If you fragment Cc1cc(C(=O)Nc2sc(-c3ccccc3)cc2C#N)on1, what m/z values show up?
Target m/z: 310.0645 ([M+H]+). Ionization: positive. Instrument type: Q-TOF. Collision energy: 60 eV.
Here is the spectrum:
"82.0294","995";"84.0454","1000";"115.0547","881";"120.9865","402";"121.0108","256";"128.0501","404";"130.0658","195";"140.0500","636";"145.0110","211";"147.0270","144";"152.0493","147";"153.0580","268";"155.0610","864";"172.0226","597";"186.0374","215"
CCS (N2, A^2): 173.4
